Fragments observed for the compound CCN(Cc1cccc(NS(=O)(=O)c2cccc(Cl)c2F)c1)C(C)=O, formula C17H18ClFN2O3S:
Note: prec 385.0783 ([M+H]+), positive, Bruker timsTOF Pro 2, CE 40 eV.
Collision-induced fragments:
strong (>30%): 172.069 198.072 199.080
medium (5-30%): 78.046 [C6H6+] 104.050 [C7H6N+] 171.061 207.038 214.042 234.049 298.011 [C13H10ClFNO2S+]
weak (<5%): 105.057 107.073 [C7H9N+] 217.022 219.024
